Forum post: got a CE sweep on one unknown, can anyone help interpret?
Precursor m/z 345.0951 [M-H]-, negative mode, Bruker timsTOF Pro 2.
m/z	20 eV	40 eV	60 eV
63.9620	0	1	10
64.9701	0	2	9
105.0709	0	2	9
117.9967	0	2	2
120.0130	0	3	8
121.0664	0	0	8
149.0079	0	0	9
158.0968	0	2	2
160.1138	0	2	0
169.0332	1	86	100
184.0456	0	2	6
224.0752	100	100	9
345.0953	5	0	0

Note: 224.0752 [C11H14NO2S-] is the top peak at low CE, replaced by 169.0332 [C8H9O2S-] once the energy is high.
Question: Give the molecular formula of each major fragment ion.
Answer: 224.0752 C11H14NO2S-; 169.0332 C8H9O2S-; 63.9620 O2S-
Question: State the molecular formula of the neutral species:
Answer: C14H22N2O4S2
Question: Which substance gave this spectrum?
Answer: N-[2-(N-cyclopropyl-2-ethylbenzenesulfonamido)ethyl]methanesulfonamide
Question: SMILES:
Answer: CCc1ccccc1S(=O)(=O)N(CCNS(C)(=O)=O)C1CC1
